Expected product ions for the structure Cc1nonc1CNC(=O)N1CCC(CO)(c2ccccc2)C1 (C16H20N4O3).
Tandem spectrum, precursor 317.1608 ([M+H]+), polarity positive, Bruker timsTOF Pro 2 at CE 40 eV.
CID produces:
strong (>30%): [91.0545,128.0623,143.0860]
medium (5-30%): [115.0545,117.0704,127.0545,131.0861,141.0705,158.0975,160.1127]
weak (<5%): [178.1235,186.0912]
